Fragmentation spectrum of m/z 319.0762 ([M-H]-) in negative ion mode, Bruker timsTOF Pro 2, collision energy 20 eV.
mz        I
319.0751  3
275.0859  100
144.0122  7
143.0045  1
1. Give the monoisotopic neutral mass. 320.0831
2. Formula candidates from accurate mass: C15H16N2O4S (+1.2 ppm), C9H21ClN2O6S (+8.1 ppm), C13H15F3N2O2S (+8.9 ppm), C12H20N2O4S2 (-9.3 ppm); 77 CHNOPSFCl formulas within 10 ppm
3. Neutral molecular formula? C15H16N2O4S
4. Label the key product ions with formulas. 275.0859 C14H15N2O2S-, 144.0122 C5H6NO2S-
5. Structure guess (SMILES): Cn1cc(S(=O)(=O)N2CCc3ccccc3C2)cc1C(=O)O
